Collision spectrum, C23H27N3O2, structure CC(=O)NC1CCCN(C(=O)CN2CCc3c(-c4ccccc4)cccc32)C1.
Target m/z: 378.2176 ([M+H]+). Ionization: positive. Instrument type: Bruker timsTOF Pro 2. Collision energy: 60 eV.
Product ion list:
208.1128 100
193.0892 89
165.0706 33
180.0864 26
166.0775 18
206.0971 14
191.0855 12
179.0860 11
207.1042 9
190.0782 5
178.0786 5
Collision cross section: 195.9
